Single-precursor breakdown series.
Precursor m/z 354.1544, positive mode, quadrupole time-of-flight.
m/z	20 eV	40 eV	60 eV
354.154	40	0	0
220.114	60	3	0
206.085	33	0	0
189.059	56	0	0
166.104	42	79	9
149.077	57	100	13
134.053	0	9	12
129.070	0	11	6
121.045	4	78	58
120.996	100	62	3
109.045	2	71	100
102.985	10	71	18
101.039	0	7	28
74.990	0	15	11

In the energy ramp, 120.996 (C3H5O3S+) starts as the base peak and 109.045 (C7H6F+) ends as it.
{"adduct": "[M+H]+", "fragments": "220.114 C13H15FNO+, 206.085 C8H16NO3S+, 189.059 C8H13O3S+, 166.104 C10H13FN+, 149.077 C10H10F+, 134.053 C9H7F+, 121.045 C8H6F+, 120.996 C3H5O3S+", "formula": "C18H24FNO3S", "smiles": "N(CC1(c2ccc(F)cc2)CC1)C(=O)CCS(=O)(=O)C1CCCC1"}
